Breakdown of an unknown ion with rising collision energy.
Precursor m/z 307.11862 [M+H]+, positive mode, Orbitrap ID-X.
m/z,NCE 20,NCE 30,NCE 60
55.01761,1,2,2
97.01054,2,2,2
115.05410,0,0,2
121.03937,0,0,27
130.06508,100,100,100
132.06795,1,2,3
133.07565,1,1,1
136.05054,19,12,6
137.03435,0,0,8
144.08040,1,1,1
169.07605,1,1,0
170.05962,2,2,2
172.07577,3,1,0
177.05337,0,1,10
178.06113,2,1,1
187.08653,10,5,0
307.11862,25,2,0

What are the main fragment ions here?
136.05054 C6H6N3O+; 130.06508 C9H8N+
So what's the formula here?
C17H14N4O2
Compound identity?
5-{5-[2-(1H-INDOL-3-YL)ETHYL]-1,2,4-OXADIAZOL-3-YL}-1,2-DIHYDROPYRIDIN-2-ONE
Structure, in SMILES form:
O=c1ccc(-c2noc(CCc3c[nH]c4ccccc34)n2)c[nH]1
